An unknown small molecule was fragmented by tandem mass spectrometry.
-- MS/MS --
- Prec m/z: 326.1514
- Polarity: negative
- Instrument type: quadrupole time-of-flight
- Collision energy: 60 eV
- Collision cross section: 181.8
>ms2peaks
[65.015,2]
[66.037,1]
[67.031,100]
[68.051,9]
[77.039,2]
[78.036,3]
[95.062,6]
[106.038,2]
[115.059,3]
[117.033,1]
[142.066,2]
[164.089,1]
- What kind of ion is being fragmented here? [M-H]-
- Elemental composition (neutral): C18H21N3O3
- Elucidated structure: C1CN(C(=O)c2ccnn2CC)CCC1c1ccccc1C(=O)O
